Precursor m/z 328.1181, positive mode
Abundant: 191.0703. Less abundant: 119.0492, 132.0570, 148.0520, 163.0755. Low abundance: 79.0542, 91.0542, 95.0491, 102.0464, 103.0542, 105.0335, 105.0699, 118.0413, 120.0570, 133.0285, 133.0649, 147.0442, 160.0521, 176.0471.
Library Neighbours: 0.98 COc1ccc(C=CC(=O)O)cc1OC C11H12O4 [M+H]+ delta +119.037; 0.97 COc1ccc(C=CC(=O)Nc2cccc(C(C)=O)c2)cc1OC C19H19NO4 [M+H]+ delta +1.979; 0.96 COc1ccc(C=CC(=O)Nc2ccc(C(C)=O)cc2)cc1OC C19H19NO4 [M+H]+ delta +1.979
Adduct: [M+H]+
Candidate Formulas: C18H17NO5 (+0.5 ppm), C16H19F2NO2S (+1.1 ppm), C19H13N5O (-3.6 ppm), C11H20ClF2N5S (+3.7 ppm); 23 CHNOPSFCl formulas within 5 ppm
Formula: C18H17NO5
Fragments: 191.0703 C11H11O3+; 163.0755 C10H11O2+; 148.0520 C9H8O2+; 133.0285 C8H5O2+; 132.0570 C9H8O+; 119.0492 C8H7O+; 103.0542 C8H7+; 91.0542 C7H7+
Rdbe: 11
Class: Cinnamic acid amides
Smiles: COc1ccc(C=CC(=O)Nc2ccccc2C(=O)O)cc1OC
Name: tranilast
Instrument: Orbitrap ID-X
Collision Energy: NCE 15/20/60 merged
